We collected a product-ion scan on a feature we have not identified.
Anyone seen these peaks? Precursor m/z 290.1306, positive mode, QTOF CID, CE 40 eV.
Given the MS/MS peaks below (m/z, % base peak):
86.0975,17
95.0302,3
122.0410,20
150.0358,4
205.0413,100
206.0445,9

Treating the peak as [M+H]+ leaves a neutral of 290.1306 - 1.0073 = 289.1233 Da.
Accurate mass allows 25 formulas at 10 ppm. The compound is C15H16FN3O2 (+2.3 ppm, 9 rings plus double bonds).
Fragments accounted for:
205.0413 C10H6FN2O2+, loss of piperidine (C5H11N)
86.0975 C5H12N+, loss of C10H5FN2O2
Proposed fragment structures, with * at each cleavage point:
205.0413 *C(=O)c1nn(-c2ccccc2F)cc1O
86.0975 *N1CCCCC1
Assigned: 1-(2-fluorophenyl)-3-(piperidine-1-carbonyl)-1H-pyrazol-4-ol / C15H16FN3O2 / O=C(c1nn(-c2ccccc2F)cc1O)N1CCCCC1
